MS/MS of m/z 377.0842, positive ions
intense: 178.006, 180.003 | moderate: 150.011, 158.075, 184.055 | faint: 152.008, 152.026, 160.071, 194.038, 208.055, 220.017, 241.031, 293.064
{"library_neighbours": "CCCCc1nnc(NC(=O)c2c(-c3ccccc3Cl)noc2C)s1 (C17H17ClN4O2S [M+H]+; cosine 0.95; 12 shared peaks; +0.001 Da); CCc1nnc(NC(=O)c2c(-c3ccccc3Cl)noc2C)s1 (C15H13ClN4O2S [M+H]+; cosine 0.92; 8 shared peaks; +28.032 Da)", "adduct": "[M+H]+", "neutral_mass": "376.0761", "candidate_formulas": "C13H15F6N2O2P (-1.6 ppm), C17H17ClN4O2S (+2.3 ppm), C17H11F3N4O3 (-3.7 ppm), C11H17Cl2F3N6O (-6.3 ppm); 171 CHNOPSFCl formulas within 10 ppm", "formula": "C17H17ClN4O2S", "precursor_ion": "C17H18ClN4O2S+", "groups": "amide, benzene ring, aryl chloride", "smiles": "Cc1onc(-c2ccccc2Cl)c1C(=O)Nc1nnc(CC(C)C)s1", "instrument": "Bruker timsTOF Pro 2", "collision_energy": "40 eV", "ccs": "187.9"}
